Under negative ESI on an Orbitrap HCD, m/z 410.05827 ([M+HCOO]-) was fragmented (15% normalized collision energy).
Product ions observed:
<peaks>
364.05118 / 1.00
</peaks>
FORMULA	C16H16ClN3O3S
CLASS	Benzene and substituted derivatives / Benzenesulfonamides
SMILES	CC1Cc2ccccc2N1NC(=O)c1ccc(Cl)c(S(N)(=O)=O)c1
NAME	Indapamide
